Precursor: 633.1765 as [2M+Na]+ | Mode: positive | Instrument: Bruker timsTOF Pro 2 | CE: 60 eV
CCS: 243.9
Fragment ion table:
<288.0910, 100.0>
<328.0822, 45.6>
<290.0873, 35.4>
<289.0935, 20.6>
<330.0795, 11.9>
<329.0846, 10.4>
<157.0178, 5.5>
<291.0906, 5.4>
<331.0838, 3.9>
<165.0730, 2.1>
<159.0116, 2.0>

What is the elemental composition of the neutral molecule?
C15H16ClN3O2
